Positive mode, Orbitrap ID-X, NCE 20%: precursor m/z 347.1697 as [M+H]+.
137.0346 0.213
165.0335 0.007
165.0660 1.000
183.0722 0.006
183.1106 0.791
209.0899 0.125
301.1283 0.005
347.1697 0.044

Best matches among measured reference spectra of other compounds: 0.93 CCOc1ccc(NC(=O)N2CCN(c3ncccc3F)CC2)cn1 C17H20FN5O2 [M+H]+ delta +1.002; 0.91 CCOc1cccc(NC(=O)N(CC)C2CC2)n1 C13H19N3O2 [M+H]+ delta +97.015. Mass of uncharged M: 346.1617. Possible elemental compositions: C10H27FN6O2S2 (+1.0 ppm), C15H21F3N4O2 (+2.2 ppm), C15H24F2N4OS (-4.2 ppm); 28 CHNOPSFCl formulas within 5 ppm. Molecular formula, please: C15H21F3N4O2. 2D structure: FC(F)(F)CN1CCN(C(=O)Nc2cccnc2OCC)CC1C.
